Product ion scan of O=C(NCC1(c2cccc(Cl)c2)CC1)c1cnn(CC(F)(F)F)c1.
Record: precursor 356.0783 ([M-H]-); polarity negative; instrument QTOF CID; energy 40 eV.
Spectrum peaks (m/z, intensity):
149.032   28 C5H4F3N2-
129.029   12
129.025   47
122.020   10
109.024   25
109.020   100 C5H2FN2-
102.017   11
82.009   30
68.998   11
Ion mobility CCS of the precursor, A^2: 185.6
